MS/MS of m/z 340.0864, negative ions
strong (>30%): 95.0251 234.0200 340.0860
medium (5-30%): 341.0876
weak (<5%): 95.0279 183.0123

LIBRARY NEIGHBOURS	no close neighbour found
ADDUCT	[M-H]-
CANDIDATE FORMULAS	C18H16ClN3O2 (+1.7 ppm), C8H14ClF2N9O2 (+2.8 ppm), C17H21Cl2NO2 (-3.7 ppm); 77 CHNOPSFCl formulas within 10 ppm
FORMULA	C18H16ClN3O2
FRAGMENTS	234.0200 C11H7ClN2O2-, 95.0251 C4H3N2O-
SMILES	n1cccc(C(C)NC(=O)Cc2coc(-c3ccc(Cl)cc3)n2)c1
INSTRUMENT	Bruker timsTOF Pro 2
COLLISION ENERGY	stepped 20/40/60 eV
CCS	189.0
